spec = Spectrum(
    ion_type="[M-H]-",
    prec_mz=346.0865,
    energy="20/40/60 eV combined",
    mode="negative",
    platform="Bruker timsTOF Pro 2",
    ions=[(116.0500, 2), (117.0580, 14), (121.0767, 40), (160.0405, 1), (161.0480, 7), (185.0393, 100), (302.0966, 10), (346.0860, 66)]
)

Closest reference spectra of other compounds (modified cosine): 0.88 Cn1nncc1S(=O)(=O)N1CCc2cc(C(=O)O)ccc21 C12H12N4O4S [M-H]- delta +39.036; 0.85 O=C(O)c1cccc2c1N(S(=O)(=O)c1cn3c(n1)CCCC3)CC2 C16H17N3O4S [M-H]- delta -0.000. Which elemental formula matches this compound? C16H17N3O4S. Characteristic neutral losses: CO2 (carbon dioxide) to 302.0966. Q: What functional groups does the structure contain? carboxylic acid, aniline nitrogen, sulfonamide, benzene ring, pyrazole. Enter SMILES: Cn1nc(C2CC2)cc1S(=O)(=O)N1CCc2ccc(C(=O)O)cc21. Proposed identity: 1-[(3-cyclopropyl-1-methyl-1H-pyrazol-5-yl)sulfonyl]-2,3-dihydro-1H-indole-6-carboxylic acid.
